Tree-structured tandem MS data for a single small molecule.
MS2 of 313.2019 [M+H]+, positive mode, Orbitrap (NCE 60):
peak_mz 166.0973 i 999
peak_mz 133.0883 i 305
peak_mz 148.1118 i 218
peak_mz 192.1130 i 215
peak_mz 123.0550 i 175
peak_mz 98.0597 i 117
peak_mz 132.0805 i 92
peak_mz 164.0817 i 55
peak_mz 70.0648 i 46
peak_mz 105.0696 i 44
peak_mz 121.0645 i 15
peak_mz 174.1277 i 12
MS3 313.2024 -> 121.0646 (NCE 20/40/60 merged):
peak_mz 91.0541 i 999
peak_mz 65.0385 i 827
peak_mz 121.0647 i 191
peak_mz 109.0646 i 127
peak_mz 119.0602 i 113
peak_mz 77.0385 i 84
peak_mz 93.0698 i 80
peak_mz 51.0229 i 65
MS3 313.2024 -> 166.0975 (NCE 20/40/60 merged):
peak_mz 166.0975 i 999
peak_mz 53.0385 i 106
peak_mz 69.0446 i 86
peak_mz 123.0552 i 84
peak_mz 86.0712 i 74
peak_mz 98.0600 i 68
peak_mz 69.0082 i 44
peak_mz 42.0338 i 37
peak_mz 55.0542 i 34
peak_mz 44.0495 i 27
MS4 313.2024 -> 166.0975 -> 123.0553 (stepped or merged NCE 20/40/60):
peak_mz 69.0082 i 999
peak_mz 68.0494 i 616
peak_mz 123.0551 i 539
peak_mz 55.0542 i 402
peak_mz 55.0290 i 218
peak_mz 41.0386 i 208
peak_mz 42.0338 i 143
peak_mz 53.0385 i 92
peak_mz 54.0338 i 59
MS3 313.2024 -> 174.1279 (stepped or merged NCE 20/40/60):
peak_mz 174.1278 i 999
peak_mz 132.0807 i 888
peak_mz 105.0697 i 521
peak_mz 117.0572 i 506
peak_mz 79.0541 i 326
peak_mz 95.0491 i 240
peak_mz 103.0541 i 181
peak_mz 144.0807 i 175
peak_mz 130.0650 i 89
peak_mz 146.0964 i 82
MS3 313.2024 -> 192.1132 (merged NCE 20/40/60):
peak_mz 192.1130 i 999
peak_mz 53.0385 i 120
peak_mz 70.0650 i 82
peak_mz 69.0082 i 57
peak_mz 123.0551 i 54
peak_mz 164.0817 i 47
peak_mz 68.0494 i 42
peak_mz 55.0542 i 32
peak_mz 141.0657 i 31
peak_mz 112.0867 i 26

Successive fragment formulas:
C18H25N4O+ -(C10H13N)-> C8H12N3O+ -(C2H5N)-> C6H7N2O+
C18H25N4O+ -(C6H9N3O)-> C12H16N+
C18H25N4O+ -(C8H11N)-> C10H14N3O+
formula: C18H24N4O
smiles: Cc1ccc(C)c(N2CCN(c3nc(=O)c(C)c(C)[nH]3)CC2)c1
